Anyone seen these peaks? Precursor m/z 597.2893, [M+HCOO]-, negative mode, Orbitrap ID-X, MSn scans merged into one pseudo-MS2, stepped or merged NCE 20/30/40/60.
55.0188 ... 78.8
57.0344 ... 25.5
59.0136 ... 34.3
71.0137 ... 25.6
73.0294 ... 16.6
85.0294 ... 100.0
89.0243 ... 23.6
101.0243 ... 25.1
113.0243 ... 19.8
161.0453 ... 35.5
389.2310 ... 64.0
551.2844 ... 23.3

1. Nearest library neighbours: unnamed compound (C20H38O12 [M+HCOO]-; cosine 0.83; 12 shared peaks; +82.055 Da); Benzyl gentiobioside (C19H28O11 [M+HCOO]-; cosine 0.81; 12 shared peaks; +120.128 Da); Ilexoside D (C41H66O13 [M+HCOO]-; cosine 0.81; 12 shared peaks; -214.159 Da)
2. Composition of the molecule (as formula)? C29H44O10
3. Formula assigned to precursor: C30H45O12-
4. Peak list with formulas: 389.2310 C23H33O5-; 161.0453 C6H9O5-; 85.0294 C4H5O2-; 59.0136 C2H3O2-; 55.0188 C3H3O-
5. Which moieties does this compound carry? lactone, alcohol, glycoside, steroid-type tetracycle
6. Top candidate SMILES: CC12CCC(OC3OC(CO)C(O)C(O)C3O)CC1(O)CCC1C2CCC2(C)C(C3=CC(=O)OC3)CCC12O
7. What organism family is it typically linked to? Apocynaceae
